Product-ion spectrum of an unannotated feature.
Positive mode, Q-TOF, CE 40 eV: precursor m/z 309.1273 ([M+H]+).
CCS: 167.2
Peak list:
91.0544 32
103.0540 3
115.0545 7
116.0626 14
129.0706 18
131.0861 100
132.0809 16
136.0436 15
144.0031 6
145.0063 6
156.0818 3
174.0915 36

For [M+H]+ the neutral molecule weighs 309.1273 - 1.0073 = 308.1200.
Elemental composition C15H20N2O3S (+1.8 ppm, RDBE 7), picked from 42 formulas within 10 ppm.
Fragment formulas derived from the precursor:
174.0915 C11H12NO+, loss of C4H9NO2S
136.0436 C4H10NO2S+, loss of C11H11NO
132.0809 C9H10N+, loss of C6H11NO3S
131.0861 C10H11+, loss of C5H10N2O3S
129.0706 C10H9+, loss of C5H12N2O3S
116.0626 C9H8+, loss of C6H13N2O3S
91.0544 C7H7+, loss of C8H14N2O3S; benzyl/tropylium
It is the C15H20N2O3S compound drawn as CC1c2ccccc2CCN1C(=O)N1CCS(=O)(=O)CC1.
